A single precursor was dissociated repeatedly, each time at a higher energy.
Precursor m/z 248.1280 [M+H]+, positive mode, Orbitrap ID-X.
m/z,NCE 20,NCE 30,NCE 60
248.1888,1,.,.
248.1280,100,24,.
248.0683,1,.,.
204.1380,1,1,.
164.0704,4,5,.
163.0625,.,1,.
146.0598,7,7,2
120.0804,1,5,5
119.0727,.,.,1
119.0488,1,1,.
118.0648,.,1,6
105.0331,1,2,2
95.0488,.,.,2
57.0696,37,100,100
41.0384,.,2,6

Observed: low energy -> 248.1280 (C14H18NO3+) base peak; high energy -> 57.0696 (C4H9+) base peak.
Formula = C14H17NO3
Smiles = CC(C)(C)C(=O)N1CCc2cc(C(=O)O)ccc21
